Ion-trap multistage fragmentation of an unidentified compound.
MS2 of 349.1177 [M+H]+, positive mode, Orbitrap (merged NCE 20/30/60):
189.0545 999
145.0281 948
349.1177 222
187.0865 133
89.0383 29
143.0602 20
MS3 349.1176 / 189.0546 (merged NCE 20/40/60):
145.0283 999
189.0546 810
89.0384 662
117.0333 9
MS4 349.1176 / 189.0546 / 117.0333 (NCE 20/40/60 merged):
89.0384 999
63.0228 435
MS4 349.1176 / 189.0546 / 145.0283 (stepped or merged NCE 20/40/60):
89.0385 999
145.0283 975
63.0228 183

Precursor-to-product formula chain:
C20H17N2O4+, minus C9H8N2O gives C11H9O3+, minus C3H4O2 gives C8H5O+
C20H17N2O4+, minus C9H8N2O gives C11H9O3+, minus C2H4O gives C9H5O2+
Provide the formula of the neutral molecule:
C20H16N2O4
Structural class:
Organoheterocyclic compounds > Diazanaphthalenes
Give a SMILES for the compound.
c1ccc2c(=O)n(CCOC(=O)c3cc4ccccc4o3)c(C)nc2c1
